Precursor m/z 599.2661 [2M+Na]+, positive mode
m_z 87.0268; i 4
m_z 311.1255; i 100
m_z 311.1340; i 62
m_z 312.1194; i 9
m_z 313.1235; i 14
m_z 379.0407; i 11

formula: C15H17FN4O
rdbe: 9
smiles: CCc1nc(C(=O)N2CCN(C)c3cc(F)ccc32)c[nH]1
instrument: Bruker timsTOF Pro 2
collision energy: 40 eV
ccs: 252.2
